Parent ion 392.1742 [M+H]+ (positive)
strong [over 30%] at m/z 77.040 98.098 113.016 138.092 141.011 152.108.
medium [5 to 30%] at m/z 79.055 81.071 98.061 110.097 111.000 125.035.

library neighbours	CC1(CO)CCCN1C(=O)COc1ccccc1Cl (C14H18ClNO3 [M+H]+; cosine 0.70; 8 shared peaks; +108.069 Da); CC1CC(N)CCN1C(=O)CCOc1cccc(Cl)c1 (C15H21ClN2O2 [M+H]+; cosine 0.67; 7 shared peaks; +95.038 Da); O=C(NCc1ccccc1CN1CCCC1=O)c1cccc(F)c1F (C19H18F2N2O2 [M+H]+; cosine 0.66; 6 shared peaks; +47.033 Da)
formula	C20H26ClN3O3
diagnostic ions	77.040 = phenyl
smiles	CC(C)c1noc(CCC(=O)N2CCCC(COc3ccccc3Cl)C2)n1
instrument	Bruker timsTOF Pro 2
collision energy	60 eV
ccs	192.0
